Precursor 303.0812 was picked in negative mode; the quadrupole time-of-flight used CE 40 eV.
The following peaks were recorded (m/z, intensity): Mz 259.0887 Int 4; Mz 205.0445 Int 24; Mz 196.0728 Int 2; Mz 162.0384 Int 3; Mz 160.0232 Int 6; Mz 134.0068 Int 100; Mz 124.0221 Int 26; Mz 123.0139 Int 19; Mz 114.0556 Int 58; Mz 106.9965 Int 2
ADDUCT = [M-H]-
NEUTRAL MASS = 304.0882
FORMULA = C15H16N2O3S
FRAGMENTS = 259.0887 C14H15N2OS-, 205.0445 C10H9N2OS-, 160.0232 C9H6NS-, 134.0068 C7H4NS-, 114.0556 C5H8NO2-
RDBE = 9
SMILES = O=C(O)C1CCN(C(=O)CCc2nc3ccccc3s2)C1
